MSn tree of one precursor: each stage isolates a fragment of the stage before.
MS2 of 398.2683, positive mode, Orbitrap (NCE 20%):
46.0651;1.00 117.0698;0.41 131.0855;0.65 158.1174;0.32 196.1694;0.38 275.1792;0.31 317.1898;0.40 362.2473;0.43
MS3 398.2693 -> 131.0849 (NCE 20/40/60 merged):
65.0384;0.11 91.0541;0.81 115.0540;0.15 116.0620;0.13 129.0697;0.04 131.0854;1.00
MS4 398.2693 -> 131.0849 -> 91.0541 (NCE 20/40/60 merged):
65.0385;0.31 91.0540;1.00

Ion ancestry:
C25H36NO3+ -(C15H25NO3)-> C10H11+ -(C3H4)-> C7H7+
Question: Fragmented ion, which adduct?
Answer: [M+H-H2O]+
Question: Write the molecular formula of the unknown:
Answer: C25H37NO4
Question: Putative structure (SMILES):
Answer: CCNC(=O)CCCC=CCC1C(O)CC(O)C1C=CC(O)CCc1ccccc1
Question: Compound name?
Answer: Bimatoprost
